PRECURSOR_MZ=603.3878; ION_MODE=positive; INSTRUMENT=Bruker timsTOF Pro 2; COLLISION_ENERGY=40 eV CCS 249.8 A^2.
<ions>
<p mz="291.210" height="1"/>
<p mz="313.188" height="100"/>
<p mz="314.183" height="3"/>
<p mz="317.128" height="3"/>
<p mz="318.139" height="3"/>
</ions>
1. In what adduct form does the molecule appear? [2M+Na]+
2. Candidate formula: C17H26N2O2
